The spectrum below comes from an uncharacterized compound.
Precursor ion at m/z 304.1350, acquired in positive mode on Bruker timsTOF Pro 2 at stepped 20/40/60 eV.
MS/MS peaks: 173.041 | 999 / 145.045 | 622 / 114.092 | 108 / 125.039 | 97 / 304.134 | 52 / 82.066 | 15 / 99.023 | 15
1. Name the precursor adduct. [M+H]+
2. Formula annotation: C17H18FNO3
3. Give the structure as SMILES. COC1CC(CO)N(C(=O)c2ccc(F)c3ccccc23)C1
